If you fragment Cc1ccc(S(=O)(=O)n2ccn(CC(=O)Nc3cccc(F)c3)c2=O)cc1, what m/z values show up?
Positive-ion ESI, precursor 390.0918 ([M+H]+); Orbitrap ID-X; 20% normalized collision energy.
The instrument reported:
BEGIN PEAKS
97.039 ; intensité 7 <C4H5N2O+>
105.070 ; intensité 4
119.060 ; intensité 3
139.021 ; intensité 18 <C7H7OS+>
155.016 ; intensité 24 <C7H7O2S+>
187.086 ; intensité 4
206.072 ; intensité 2 <C10H9FN3O+>
218.072 ; intensité 4 <C11H9FN3O+>
234.068 ; intensité 2 <C11H9FN3O2+>
251.048 ; intensité 100 <C11H11N2O3S+>
279.044 ; intensité 67 <C12H11N2O4S+>
390.092 ; intensité 5 <C18H17FN3O4S+>
END PEAKS
